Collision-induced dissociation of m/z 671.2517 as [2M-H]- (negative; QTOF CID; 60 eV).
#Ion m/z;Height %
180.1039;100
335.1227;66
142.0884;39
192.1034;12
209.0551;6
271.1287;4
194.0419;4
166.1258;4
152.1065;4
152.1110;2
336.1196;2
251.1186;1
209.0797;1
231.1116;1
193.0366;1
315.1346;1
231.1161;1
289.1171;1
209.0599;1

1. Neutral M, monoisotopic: 336.1297
2. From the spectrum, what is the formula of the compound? C14H19F3N2O4
3. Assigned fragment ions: 335.1227 C14H18F3N2O4-, 192.1034 C11H14NO2-, 152.1065 C9H14NO-, 142.0884 C7H12NO2-
4. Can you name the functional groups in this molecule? carboxylic acid, amide, lactam, trifluoromethyl
5. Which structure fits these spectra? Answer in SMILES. O=C(NC1(C(=O)O)CCCCC1)C1CC(=O)N(CC(F)(F)F)C1
